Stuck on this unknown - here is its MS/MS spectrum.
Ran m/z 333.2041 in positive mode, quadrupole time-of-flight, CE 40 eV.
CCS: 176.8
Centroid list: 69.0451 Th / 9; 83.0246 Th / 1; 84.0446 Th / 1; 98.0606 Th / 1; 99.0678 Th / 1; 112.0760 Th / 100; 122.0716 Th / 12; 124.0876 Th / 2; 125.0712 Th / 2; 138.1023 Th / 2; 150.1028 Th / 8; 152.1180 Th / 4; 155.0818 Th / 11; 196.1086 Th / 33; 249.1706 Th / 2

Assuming [M+H]+, what neutral mass results? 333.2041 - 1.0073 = 332.1968 Da.
Taking C16H24N6O2 from the 28 candidates at 10 ppm (+2.3 ppm error, RDBE 8).
Peak-by-peak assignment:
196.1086 C9H14N3O2+, loss of C7H11N3
155.0818 C7H11N2O2+, loss of C9H14N4
122.0716 C6H8N3+, loss of C10H17N3O2
112.0760 C6H10NO+, loss of C10H15N5O
69.0451 C3H5N2+, loss of C13H20N4O2
Fragment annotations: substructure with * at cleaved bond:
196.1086 *CN1CCOC(C)C1c1nc(C)no1
155.0818 *COC(C)C(*)c1nc(C)no1
122.0716 *c1nnc(C2CCC2)n1*
112.0760 *CN1CCOC(C)C1*
So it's Cc1noc(C2C(C)OCCN2Cc2nnc(C3CCC3)n2C)n1, which fits C16H24N6O2.
